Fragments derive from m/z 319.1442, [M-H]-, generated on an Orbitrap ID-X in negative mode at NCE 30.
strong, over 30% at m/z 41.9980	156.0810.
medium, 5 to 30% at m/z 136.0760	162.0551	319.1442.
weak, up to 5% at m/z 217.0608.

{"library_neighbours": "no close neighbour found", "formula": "C20H20N2O2", "diagnostic_ions": "41.9980 = cyanate", "smiles": "O=C(NCCc1ccc(O)cc1)C(c1ccccc1)n1cccc1"}
